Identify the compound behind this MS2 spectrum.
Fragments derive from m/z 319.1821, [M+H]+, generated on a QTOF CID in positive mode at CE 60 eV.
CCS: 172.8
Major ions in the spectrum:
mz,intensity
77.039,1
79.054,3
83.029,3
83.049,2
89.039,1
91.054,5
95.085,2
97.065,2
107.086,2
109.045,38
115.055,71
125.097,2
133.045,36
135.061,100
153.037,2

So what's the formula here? C18H23FN2O2. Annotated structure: CC1(C)C(NC(=O)NC2CCc3cc(F)ccc32)C2CCOC21.
